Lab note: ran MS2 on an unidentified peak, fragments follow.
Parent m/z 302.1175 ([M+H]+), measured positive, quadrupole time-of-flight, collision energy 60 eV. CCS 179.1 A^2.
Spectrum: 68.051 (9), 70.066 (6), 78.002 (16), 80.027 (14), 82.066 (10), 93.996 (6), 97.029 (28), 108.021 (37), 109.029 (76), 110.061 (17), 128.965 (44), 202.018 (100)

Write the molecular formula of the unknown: C12H19N3O4S
Groups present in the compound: amide; secondary amine; sulfonamide; pyrrolidine; furan
What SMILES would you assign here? CNS(=O)(=O)c1cc(C(=O)N(C)C2CCNC2)c(C)o1
Assigned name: N,2-dimethyl-5-(methylsulfamoyl)-N-(pyrrolidin-3-yl)furan-3-carboxamide
